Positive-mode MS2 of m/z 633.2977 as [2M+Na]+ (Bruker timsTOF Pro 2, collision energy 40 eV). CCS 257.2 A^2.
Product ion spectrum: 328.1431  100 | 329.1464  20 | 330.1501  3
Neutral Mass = 305.1540
Formula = C16H20FN3O2
Fragments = 328.1431 C16H20FN3NaO2+
